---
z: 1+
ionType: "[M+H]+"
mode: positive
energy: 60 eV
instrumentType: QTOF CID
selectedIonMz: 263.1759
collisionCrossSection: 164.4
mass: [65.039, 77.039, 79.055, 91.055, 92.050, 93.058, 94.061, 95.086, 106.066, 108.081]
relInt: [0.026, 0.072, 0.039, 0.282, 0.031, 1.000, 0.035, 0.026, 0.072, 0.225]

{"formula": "C15H22N2O2", "precursor_ion": "C15H23N2O2+", "smiles": "Cc1c(NC(C)C2CCOCC2)cccc1C(N)=O", "name": "2-methyl-3-{[1-(oxan-4-yl)ethyl]amino}benzamide"}
